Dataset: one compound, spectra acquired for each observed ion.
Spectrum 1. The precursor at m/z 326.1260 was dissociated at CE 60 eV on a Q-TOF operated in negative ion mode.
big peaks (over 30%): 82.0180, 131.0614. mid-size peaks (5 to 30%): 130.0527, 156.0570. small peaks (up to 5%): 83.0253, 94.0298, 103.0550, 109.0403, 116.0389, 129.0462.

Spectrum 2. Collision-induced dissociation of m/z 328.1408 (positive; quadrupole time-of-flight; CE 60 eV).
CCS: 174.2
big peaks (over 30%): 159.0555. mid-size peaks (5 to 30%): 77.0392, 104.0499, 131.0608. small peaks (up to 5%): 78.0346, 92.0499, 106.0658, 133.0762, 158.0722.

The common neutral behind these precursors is 327.1333 from 326.1260 as [M-H]-; 327.1335 from 328.1408 as [M+H]+.
- Composition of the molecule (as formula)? C16H17N5O3
- Exercise: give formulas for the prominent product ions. from the [M+H]+ precursor, 159.0555 C9H7N2O+, 131.0608 C8H7N2+
- Annotated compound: 5-methyl-N-[(3S,4S)-4-(1H-pyrazol-4-yloxy)oxolan-3-yl]pyrazolo[1,5-a]pyridine-3-carboxamide
- What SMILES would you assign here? Cc1ccn2ncc(C(=O)NC3COCC3Oc3cn[nH]c3)c2c1
